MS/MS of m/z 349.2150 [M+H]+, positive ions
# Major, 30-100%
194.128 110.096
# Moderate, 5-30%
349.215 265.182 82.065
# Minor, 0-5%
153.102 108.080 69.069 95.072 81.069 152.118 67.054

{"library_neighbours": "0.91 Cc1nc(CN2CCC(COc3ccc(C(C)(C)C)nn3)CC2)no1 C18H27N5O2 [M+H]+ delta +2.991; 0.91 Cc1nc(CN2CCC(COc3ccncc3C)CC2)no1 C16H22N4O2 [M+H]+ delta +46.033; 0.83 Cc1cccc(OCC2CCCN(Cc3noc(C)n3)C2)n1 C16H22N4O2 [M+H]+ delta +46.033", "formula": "C17H25FN6O", "groups": "tertiary amine; piperidine; pyrimidine; aryl fluoride", "smiles": "CCc1ncnc(N(C)CC2CCN(Cc3noc(C)n3)CC2)c1F", "instrument": "Orbitrap ID-X", "collision_energy": "merged NCE 20/30/60"}
